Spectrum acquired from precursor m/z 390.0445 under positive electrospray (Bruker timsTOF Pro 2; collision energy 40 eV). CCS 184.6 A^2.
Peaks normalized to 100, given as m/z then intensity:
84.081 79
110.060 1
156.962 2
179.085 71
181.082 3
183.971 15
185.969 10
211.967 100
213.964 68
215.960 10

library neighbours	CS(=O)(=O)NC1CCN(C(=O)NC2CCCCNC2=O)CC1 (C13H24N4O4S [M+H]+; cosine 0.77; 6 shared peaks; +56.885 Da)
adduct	[M+H]+
candidate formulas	C15H17Cl2N3O3S (+1.2 ppm), C13H8ClN9O4 (-4.0 ppm), C11H13ClN7O5P (-8.2 ppm); 195 CHNOPSFCl formulas within 10 ppm
formula	C15H17Cl2N3O3S
fragments	211.967 C9H4Cl2NO+, 183.971 C8H4Cl2N+, 84.081 C5H10N+
diagnostic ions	84.081 = tetrahydropyridinium (piperidine type)
smiles	CS(=O)(=O)NC1CCN(C(=O)c2[nH]c3ccc(Cl)cc3c2Cl)CC1
